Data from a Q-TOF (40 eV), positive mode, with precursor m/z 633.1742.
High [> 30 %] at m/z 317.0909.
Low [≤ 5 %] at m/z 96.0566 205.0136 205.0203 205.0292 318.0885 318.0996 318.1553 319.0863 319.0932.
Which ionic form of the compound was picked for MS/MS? [2M+H]+
Give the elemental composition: C14H13ClN6O
Structural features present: amide; benzene ring; pyrazole; aryl chloride
Report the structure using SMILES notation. Cn1cnnc1CNC(=O)c1ccn(-c2ccccc2Cl)n1
Name: 1-(2-chlorophenyl)-N-[(4-methyl-4H-1,2,4-triazol-3-yl)methyl]-1H-pyrazole-3-carboxamide
